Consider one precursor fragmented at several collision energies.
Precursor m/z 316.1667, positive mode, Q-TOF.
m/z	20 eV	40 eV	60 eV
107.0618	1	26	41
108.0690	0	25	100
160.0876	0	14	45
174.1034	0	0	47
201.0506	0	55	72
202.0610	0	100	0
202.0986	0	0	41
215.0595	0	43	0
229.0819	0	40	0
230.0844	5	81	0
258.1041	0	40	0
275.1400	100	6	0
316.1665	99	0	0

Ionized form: [M+H]+. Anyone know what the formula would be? C17H21N3O3. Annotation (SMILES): CCOc1cc(NC(=O)c2cc(C)nc(C)n2)cc(OCC)c1.
